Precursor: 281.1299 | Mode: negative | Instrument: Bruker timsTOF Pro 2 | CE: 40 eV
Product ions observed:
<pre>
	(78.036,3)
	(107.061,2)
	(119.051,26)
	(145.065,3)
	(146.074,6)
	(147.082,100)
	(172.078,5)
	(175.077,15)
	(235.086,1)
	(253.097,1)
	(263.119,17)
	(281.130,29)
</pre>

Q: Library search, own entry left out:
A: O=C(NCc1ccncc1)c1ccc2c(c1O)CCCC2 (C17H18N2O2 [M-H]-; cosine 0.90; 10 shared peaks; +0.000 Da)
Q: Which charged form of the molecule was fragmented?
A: [M-H]-
Q: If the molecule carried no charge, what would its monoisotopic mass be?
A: 282.1368
Q: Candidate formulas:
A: C17H18N2O2 (+1.2 ppm), C15H23O3P (-4.6 ppm), C7H19FN8OS (-5.2 ppm), C11H20F2N2O4 (-6.9 ppm); 24 CHNOPSFCl formulas within 10 ppm
Q: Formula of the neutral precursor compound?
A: C17H18N2O2
Q: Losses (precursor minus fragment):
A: H2O (water) to 263.119
Q: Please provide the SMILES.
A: O=C(NCc1cccnc1)c1ccc2c(c1O)CCCC2
